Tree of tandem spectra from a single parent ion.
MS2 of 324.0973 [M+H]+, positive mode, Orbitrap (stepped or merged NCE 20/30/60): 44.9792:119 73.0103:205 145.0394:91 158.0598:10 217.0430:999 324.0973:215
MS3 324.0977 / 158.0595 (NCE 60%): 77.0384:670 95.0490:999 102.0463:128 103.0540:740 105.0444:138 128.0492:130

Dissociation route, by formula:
C15H16F2N3OS+, minus C5H8F2N2S gives C10H8NO+
Suggest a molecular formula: C15H15F2N3OS. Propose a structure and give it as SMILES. Cc1csc(-c2ccc(NC(=O)N3CCC(F)(F)C3)cc2)n1. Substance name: 3,3-difluoro-N-[4-(4-methyl-1,3-thiazol-2-yl)phenyl]pyrrolidine-1-carboxamide.
